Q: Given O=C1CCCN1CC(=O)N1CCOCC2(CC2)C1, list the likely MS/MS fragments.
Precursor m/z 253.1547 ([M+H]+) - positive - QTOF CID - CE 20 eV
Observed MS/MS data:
mz,intensity
98.0604,999
110.0968,24
126.0553,852
128.1074,213
169.0974,239
235.1446,125
253.1552,367
